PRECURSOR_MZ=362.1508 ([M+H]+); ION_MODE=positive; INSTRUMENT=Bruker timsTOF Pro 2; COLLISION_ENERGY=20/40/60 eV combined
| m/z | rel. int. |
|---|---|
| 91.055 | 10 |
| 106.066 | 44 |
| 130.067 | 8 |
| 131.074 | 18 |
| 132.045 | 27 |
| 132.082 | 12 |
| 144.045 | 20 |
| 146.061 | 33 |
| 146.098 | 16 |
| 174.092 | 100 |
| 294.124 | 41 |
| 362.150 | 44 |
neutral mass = 361.1426
precursor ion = C21H20N3O3+
fragments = 294.124 C17H16N3O2+; 174.092 C11H12NO+; 146.098 C10H12N+; 146.061 C9H8NO+; 144.045 C9H6NO+; 132.045 C8H6NO+; 131.074 C9H9N+; 106.066 C7H8N+
diagnostic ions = 91.055 = benzyl/tropylium
formula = C21H19N3O3
rdbe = 14
groups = amide; benzene ring; pyridine
smiles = O=C(NCc1cccc(NC(=O)C2CC2)c1)c1cc2ccccc2c(=O)[nH]1
name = N-[(3-cyclopropaneamidophenyl)methyl]-1-oxo-1,2-dihydroisoquinoline-3-carboxamide
